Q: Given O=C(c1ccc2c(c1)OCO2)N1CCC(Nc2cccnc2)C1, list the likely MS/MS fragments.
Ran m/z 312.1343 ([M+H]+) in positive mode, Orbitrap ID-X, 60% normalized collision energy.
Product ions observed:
65.0386  5 | 121.0287  11 | 139.0395  4 | 149.0238  100
